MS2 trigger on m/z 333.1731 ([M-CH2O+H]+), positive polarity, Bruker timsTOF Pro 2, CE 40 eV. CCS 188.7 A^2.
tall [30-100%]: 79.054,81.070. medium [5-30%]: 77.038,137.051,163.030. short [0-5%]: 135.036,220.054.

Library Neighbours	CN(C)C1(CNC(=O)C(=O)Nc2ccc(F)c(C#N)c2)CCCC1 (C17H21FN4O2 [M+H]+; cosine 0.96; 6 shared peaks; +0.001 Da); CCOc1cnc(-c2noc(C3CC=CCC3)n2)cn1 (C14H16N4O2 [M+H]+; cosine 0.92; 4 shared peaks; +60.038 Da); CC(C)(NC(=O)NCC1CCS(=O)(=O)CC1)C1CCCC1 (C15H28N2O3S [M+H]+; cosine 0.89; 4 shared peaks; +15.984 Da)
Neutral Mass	362.1776
Formula	C18H26N4O2S
Fragments	81.070 C6H9+; 79.054 C6H7+; 77.038 C6H5+
Rdbe	8
Smiles	O=C1CNCCN1CC(=O)N(Cc1ccsc1)C1CC12CCNCC2
Name	N-{6-azaspiro[2.5]octan-1-yl}-2-(2-oxopiperazin-1-yl)-N-[(thiophen-3-yl)methyl]acetamide
